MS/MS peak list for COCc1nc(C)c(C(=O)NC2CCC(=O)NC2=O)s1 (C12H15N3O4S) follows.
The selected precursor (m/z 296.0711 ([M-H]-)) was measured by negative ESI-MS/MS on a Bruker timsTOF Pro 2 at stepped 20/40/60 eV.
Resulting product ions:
70.996=39; 97.040=7; 110.024=6; 111.021=2; 125.035=2; 142.032=8; 142.038=3; 153.030=76; 296.072=100
CCS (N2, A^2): 170.5
